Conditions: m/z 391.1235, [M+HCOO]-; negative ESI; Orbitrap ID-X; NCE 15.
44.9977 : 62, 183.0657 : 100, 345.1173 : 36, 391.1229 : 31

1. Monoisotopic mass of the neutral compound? 346.1264
2. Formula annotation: C15H22O9
3. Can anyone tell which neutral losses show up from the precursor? CH2O2 (formic acid from the adduct) to 345.1173
4. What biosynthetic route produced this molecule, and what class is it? Terpenoids > Monoterpenoids
5. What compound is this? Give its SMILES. OCC1=CC(O)C2C=COC(OC3OC(CO)C(O)C(O)C3O)C12
6. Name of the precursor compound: Aucubin
